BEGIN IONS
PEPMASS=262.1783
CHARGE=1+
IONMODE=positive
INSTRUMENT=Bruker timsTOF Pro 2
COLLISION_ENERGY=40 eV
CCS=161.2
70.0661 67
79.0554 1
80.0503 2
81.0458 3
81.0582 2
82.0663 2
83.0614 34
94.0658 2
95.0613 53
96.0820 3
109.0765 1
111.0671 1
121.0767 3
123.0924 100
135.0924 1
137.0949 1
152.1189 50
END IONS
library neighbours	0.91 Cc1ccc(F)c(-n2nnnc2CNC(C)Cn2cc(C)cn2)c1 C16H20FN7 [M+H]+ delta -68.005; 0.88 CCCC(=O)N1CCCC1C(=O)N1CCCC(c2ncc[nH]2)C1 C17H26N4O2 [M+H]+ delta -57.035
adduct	[M+H]+
formula	C12H19N7
groups	secondary amine; pyrazole
name	[(1-cyclopropyl-1H-1,2,3,4-tetrazol-5-yl)methyl][1-(4-methyl-1H-pyrazol-1-yl)propan-2-yl]amine
smiles	Cc1cnn(CC(C)NCc2nnnn2C2CC2)c1
